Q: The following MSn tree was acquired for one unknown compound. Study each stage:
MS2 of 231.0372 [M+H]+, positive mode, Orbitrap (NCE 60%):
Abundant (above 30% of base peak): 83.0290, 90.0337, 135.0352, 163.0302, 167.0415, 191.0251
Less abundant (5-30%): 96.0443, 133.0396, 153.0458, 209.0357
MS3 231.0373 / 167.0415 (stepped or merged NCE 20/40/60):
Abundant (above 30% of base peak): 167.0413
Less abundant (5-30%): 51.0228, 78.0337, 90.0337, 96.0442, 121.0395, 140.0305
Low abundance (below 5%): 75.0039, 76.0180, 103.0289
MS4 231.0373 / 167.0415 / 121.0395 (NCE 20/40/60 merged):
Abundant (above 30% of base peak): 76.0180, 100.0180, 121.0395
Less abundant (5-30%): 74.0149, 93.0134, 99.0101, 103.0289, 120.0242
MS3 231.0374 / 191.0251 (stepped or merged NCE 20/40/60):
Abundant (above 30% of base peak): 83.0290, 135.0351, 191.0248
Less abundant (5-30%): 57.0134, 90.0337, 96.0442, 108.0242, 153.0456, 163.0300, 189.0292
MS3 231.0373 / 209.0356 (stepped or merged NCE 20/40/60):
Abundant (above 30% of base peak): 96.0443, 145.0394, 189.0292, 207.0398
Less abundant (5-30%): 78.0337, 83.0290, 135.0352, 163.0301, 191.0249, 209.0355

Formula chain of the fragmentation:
C9H6F3N2O2+, minus CHFO2 gives C8H5F2N2+
C9H6F3N2O2+, minus F2H2 gives C9H4FN2O2+
- Best-fit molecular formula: C9H5F3N2O2
- Enter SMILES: O=C(O)c1c(C(F)(F)F)nc2ccccn12
